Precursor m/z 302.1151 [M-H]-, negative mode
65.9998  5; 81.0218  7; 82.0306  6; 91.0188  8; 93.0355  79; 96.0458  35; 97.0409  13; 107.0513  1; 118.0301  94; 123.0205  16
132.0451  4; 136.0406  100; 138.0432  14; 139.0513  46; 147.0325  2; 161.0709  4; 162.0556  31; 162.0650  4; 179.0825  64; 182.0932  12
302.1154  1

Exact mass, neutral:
303.1219
Deduce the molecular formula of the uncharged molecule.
C15H17N3O4
2D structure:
Cc1noc(C)c1C(=O)NCCNC(=O)c1ccccc1O
Instrument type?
Bruker timsTOF Pro 2
CE:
40 eV
Collision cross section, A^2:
171.3
